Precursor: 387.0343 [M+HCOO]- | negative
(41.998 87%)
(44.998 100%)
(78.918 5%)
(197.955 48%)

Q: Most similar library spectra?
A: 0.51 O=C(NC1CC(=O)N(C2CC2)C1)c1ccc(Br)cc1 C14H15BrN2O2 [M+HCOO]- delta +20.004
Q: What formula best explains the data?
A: C17H15BrN2O
Q: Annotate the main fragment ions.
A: 197.955 C7H5BrNO-, 78.918 Br-, 41.998 CNO-
Q: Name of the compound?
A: 4-bromo-N-[(2-methyl-1H-indol-5-yl)methyl]benzamide
Q: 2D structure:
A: O=C(NCc1ccc2[nH]c(C)cc2c1)c1ccc(Br)cc1
Q: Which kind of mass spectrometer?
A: Orbitrap ID-X
Q: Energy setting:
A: NCE 60
